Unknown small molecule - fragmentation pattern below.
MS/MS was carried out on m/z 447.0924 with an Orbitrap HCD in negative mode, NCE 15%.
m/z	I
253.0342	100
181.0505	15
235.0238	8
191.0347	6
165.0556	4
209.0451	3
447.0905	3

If [M-H]- is correct, the neutral compound is 447.0924 + 1.0073 = 448.0997 Da.
5 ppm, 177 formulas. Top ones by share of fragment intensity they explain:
C16H21ClN4O9 -0.1 ppm, 100%
C15H21N4O10P +0.3 ppm, 100%
C20H15F3N4O5 +0.5 ppm, 100%
C18H12N10O5 +1.0 ppm, 100%
C21H20O11 -2.0 ppm, 100%
Equal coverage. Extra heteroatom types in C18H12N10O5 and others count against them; C21H20O11 stands (-2.0 ppm, RDBE 12).
My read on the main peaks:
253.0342 C11H9O7-, loss of C10H10O4
235.0238 C11H7O6-, loss of C10H12O5
209.0451 C10H9O5-, loss of C11H10O6
191.0347 C10H7O4-, loss of C11H12O7
181.0505 C9H9O4-, loss of C12H10O7
165.0556 C9H9O3-, loss of C12H10O8
Fragment-to-structure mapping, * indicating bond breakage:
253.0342 *C(C(=O)O)C(O)(Cc1ccc(O)c(O)c1)C(=O)O
235.0238 *Oc1ccc(C=CC(=O)OC(*)C(=O)O)cc1O
191.0347 *OC(=O)C=Cc1ccc(OC)c(O)c1
Answer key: Cimicifugic acid B (C21H20O11); SMILES COc1ccc(C=CC(=O)OC(C(=O)O)C(O)(Cc2ccc(O)c(O)c2)C(=O)O)cc1O
npclassifier: Shikimates and Phenylpropanoids / Phenylpropanoids (C6-C3) / Cinnamic acids and derivatives
Which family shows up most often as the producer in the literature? Ranunculaceae
